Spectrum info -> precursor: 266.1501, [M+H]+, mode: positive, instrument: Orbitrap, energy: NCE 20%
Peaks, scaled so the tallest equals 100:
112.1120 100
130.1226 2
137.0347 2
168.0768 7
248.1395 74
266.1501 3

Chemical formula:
C13H19N3O3
What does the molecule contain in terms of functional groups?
amide; alcohol
Candidate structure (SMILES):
CN(CC1(O)CCCC1)C(=O)c1cc(C(N)=O)c[nH]1
